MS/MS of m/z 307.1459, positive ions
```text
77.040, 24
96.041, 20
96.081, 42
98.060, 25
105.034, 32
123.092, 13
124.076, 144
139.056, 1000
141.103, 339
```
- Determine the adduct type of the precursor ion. [M+H]+
- Which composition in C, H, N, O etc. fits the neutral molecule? C16H19FN2O3
- Assign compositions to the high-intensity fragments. 141.103 C7H13N2O+, 139.056 C8H8FO+, 124.076 C7H10NO+
- IHD? 8
- What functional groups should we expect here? amide; lactam; methoxy; benzene ring; piperidine; aryl fluoride
- Candidate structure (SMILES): COc1ccc(CC(=O)N2CCCC3C(=O)NCC32)cc1F
- Instrument: Bruker timsTOF Pro 2
- Which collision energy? 40 eV
- Collision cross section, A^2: 174.8
